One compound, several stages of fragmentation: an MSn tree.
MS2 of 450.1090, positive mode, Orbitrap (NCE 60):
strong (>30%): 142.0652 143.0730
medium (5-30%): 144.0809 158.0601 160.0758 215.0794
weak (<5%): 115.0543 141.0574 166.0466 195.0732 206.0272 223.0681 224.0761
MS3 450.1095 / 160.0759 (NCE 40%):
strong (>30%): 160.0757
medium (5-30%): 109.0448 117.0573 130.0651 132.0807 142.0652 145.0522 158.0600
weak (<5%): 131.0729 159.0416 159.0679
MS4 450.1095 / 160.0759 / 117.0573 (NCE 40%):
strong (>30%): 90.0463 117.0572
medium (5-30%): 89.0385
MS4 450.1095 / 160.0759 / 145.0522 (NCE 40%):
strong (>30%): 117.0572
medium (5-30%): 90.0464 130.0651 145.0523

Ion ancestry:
C21H19F3N3O3S+, minus C11H9F3N2O2S gives C10H10NO+, minus C2H3O gives C8H7N+
C21H19F3N3O3S+, minus C11H9F3N2O2S gives C10H10NO+, minus CH3 gives C9H7NO+
adduct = [M+H]+
formula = C21H18F3N3O3S
smiles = Cc1ccc2ncccc2c1S(=O)(=O)N1CCNC(=O)C1c1ccc(C(F)(F)F)cc1
